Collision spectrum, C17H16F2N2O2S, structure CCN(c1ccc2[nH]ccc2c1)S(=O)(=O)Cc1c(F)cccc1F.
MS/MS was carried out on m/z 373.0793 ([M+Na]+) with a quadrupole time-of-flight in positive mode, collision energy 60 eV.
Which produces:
117.0576 100 | 116.0495 22 | 115.0548 11 | 159.0886 11 | 89.0390 10 | 132.0813 9 | 130.0630 8 | 131.0616 6 | 79.0538 6 | 132.0690 6 | 142.0643 5 | 157.0786 5
